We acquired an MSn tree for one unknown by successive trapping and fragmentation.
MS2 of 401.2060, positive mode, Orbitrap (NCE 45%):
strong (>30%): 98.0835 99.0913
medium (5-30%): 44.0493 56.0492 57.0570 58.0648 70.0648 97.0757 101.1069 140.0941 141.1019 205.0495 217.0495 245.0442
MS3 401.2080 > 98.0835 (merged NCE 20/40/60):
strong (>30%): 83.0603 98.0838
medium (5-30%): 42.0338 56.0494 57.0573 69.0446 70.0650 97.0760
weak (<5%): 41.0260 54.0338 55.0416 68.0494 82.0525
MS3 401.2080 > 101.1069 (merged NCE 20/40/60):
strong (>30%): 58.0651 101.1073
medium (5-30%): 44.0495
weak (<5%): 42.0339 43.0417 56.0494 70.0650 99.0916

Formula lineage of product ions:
C22H29N2O5+ -(C17H19O5)-> C5H10N2+
C22H29N2O5+ -(C17H16O5)-> C5H13N2+
Q: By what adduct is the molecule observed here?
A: [M+H]+
Q: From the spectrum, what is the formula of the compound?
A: C22H28N2O5
Q: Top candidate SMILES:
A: Cc1cc(=O)oc2c3c(cc(OCC(=O)N4CCN(C)CC4)c12)OC(C)(C)CC3
